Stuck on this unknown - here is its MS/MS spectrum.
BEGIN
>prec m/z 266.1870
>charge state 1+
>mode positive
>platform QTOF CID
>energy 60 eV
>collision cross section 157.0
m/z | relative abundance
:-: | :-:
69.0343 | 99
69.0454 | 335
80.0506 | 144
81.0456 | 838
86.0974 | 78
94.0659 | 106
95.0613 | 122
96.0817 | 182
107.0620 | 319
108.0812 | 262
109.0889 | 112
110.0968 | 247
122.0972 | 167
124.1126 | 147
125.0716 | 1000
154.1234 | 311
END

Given [M+H]+, one obtains M = 266.1870 - 1.0073 = 265.1797 Da.
7 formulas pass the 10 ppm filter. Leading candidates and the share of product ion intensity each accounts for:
C7H23N9S 0.0 ppm, 21%
C14H23N3O2 +2.6 ppm, 93%
C7H20FN9O +8.4 ppm, 38%
Annotation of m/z 154.1234 as C9H16NO+ requires C14H23N3O2; C7H20FN9O cannot supply it.
Preferred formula C14H23N3O2 -- +2.6 ppm, RDBE 5, strongest fragment support.
The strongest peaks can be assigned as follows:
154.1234 C9H16NO+, loss of C5H8N2O
125.0716 C6H9N2O+, loss of C8H15NO
110.0968 C7H12N+, loss of C7H12N2O2
108.0812 C7H10N+, loss of C7H14N2O2
107.0620 C6H7N2+, loss of C8H17NO2
81.0456 C4H5N2+, loss of C10H19NO2
69.0454 C3H5N2+, loss of C11H19NO2
Substructures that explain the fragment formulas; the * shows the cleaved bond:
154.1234 *CN1CC(C)(C)C2COCC21
125.0716 *CC(O)Cn1cccn1
107.0620 *CC(*)Cn1cccn1
81.0456 *Cn1cccn1
Result: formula C14H23N3O2, SMILES CC1(C)CN(CC(O)Cn2cccn2)C2COCC21
